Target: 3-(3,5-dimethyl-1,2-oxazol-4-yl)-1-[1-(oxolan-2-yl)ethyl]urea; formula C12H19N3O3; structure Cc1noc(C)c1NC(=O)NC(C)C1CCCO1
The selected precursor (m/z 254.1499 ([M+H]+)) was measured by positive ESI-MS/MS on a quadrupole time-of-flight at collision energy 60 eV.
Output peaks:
DOMINANT [> 30 %]: 81.069 / 79.054 / 77.038 / 70.065
INTERMEDIATE [5–30 %]: 99.082 / 87.068 / 82.065 / 80.050 / 72.053 / 72.046 / 68.062 / 65.038
MINOR [≤ 5 %]: 140.050 / 99.093 / 96.043 / 86.059 / 83.073 / 68.048
